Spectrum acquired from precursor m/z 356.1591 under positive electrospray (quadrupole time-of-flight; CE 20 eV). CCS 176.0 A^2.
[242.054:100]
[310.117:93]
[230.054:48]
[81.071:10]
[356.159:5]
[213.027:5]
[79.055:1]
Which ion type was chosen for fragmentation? [M+H]+
Based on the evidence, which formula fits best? C17H20F3N3O2
Fragment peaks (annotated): 310.117 C15H15F3N3O+; 242.054 C10H7F3N3O+; 230.054 C9H7F3N3O+; 213.027 C9H4F3N2O+; 81.071 C6H9+
SMILES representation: CCOC1(C)CCN(C(=O)c2cccn3cc(C(F)(F)F)nc23)CC1
